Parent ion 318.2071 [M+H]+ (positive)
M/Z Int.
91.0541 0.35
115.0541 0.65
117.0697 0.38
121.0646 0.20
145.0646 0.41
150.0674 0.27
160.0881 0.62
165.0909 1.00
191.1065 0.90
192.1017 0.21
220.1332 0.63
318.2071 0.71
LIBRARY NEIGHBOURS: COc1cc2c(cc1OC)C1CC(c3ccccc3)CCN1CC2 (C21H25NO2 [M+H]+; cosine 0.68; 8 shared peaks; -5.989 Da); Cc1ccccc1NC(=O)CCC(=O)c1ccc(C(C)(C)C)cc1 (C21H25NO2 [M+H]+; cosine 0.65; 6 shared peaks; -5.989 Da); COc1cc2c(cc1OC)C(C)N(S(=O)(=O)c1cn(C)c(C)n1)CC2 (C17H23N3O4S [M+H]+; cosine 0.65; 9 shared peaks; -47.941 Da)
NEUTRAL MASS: 317.1991
FORMULA: C19H27NO3
SMILES: CCCCC1CN2CCc3cc(OC)c(OC)cc3C2CC1=O
INSTRUMENT: Orbitrap ID-X, MSn scans merged into one pseudo-MS2
COLLISION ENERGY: merged NCE 20/40/45/60
